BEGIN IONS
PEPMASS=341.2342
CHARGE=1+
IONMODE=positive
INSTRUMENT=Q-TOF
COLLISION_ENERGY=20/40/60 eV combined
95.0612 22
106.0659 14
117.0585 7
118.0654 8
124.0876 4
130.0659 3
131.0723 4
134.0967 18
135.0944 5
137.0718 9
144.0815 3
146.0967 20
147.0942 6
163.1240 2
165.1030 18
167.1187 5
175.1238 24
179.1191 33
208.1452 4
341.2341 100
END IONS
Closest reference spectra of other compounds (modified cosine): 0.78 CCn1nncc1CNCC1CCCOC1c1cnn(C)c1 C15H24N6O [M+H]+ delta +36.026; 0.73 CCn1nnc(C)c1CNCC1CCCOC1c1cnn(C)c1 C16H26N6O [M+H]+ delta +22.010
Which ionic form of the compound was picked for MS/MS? [M+H]+
What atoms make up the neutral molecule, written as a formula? C20H28N4O
What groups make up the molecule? secondary amine, pyridine, pyrazole
Structure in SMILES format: Cn1nccc1C1OCCCC1CNCC1(c2ccccn2)CCC1
What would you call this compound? {[(2R,3S)-2-(1-methyl-1H-pyrazol-5-yl)oxan-3-yl]methyl}({[1-(pyridin-2-yl)cyclobutyl]methyl})amine
